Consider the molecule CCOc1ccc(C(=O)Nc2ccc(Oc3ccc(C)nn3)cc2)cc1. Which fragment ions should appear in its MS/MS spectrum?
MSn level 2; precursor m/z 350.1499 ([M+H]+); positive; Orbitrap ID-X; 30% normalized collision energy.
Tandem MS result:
95.0489	5	C6H7O+
121.0281	10	C7H5O2+
123.0801	2	C8H11O+
149.0594	100	C9H9O2+
228.0765	36	C12H10N3O2+
240.1015	6	C15H14NO2+
332.1387	17	C20H18N3O2+
350.1489	38	C20H20N3O3+
